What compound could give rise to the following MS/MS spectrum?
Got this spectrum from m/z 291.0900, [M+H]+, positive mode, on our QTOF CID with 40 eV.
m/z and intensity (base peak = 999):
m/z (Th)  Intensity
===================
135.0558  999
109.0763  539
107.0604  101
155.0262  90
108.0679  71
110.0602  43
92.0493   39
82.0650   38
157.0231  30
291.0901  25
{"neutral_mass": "290.0822", "precursor_ion": "C15H16ClN2O2+", "fragments": "155.0262 C8H8ClO+; 135.0558 C7H7N2O+; 109.0763 C6H9N2+; 108.0679 C6H8N2+; 107.0604 C6H7N2+", "formula": "C15H15ClN2O2", "rdbe": "9", "groups": "amide, methoxy, benzene ring, pyridine, aryl chloride", "smiles": "COc1cc(Cl)cc(CC(=O)Nc2cnccc2C)c1"}
